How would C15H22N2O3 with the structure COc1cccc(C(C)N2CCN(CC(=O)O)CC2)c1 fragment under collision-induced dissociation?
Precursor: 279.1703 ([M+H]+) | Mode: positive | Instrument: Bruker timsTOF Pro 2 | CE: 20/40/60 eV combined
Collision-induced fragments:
77.0387 21 C6H5+
79.0543 18 C6H7+
91.0544 8 C7H7+
99.0921 17 C5H11N2+
103.0546 19 C8H7+
105.0702 36 C8H9+
120.0572 10 C8H8O+
135.0809 100 C9H11O+
143.0817 2 C6H11N2O2+
145.0977 53 C6H13N2O2+
279.1700 11 C15H23N2O3+
CCS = 166.0
